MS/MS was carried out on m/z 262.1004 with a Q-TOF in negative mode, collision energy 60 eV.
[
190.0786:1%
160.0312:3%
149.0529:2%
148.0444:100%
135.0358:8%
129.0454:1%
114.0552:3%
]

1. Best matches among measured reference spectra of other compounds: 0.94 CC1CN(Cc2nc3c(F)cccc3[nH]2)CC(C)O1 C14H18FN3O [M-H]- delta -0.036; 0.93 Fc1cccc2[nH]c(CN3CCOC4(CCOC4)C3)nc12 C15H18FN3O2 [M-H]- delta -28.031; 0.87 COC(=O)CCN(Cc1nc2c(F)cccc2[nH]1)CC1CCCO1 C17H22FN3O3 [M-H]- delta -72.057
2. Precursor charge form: [M-H]-
3. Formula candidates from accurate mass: C5H16ClF2N7O (+1.5 ppm), C10H15F2N3O3 (-1.8 ppm), C13H14FN3O2 (+2.6 ppm), C10H18ClF4N (+4.9 ppm); 15 CHNOPSFCl formulas within 10 ppm
4. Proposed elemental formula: C13H14FN3O2
5. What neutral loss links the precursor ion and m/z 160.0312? C5H10O2
6. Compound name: 1-[(4-fluoro-1H-1,3-benzodiazol-2-yl)methyl]pyrrolidine-2-carboxylic acid
7. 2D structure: O=C(O)C1CCCN1Cc1nc2c(F)cccc2[nH]1
